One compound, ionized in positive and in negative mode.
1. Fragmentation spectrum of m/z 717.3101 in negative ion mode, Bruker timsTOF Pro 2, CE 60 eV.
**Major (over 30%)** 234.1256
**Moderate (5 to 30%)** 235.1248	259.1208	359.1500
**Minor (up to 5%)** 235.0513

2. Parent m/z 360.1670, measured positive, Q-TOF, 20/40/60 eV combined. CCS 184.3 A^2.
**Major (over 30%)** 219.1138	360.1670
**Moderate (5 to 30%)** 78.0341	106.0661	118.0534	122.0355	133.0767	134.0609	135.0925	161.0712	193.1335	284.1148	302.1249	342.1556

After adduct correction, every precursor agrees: 359.1587 from 717.3101 as [2M-H]-, 359.1597 from 360.1670 as [M+H]+.
What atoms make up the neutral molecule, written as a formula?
C17H21N5O4
For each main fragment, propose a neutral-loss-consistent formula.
from the [M+H]+ precursor, 342.1556 C17H20N5O3+; 219.1138 C12H15N2O2+; 193.1335 C11H17N2O+; 161.0712 C9H9N2O+; 135.0925 C8H11N2+
Candidate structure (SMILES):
CC1CN(c2ccc(C(=O)Nc3ccn(CC(=O)O)n3)cn2)CC(C)O1
